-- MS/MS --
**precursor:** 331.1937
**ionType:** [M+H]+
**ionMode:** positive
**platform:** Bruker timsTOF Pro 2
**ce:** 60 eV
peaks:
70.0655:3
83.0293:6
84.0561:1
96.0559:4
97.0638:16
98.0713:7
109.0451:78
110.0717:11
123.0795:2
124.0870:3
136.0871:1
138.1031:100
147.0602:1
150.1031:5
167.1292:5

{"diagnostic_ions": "109.0451 = fluorobenzyl", "formula": "C18H23FN4O", "rdbe": "9", "smiles": "c1ccc(CC(C)C(=O)N2CCCC(c3nncn3C)C2)cc1F"}
